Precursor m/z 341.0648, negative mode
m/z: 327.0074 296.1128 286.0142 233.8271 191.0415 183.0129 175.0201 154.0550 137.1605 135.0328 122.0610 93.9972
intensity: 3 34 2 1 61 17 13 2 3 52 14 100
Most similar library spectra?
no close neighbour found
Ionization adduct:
[M-H]-
Q: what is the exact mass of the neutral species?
342.0708
Neutral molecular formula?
C14H18N2O4S2
Calculated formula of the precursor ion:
C14H17N2O4S2-
MS2 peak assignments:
135.0328 C7H5NO2-; 122.0610 C7H8NO-; 93.9972 CH4NO2S-
Putative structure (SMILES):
c1(C)oc(S(=O)(=O)NC)cc1C(=O)N(C)Cc1sccc1C
Instrument:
Bruker timsTOF Pro 2
CE:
40 eV
CCS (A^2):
198.1
